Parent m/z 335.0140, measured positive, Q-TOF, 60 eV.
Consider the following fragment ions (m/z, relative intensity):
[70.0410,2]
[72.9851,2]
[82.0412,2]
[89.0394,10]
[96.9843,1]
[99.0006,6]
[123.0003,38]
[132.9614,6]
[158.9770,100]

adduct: [M+H]+
formula: C11H12Cl2N4O2S
smiles: CN(Cc1nnc[nH]1)S(=O)(=O)Cc1ccc(Cl)c(Cl)c1
name: 1-(3,4-dichlorophenyl)-N-methyl-N-[(4H-1,2,4-triazol-3-yl)methyl]methanesulfonamide
